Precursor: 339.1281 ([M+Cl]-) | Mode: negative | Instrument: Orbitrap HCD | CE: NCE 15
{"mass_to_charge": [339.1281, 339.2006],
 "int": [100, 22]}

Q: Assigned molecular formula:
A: C17H21FN2O2
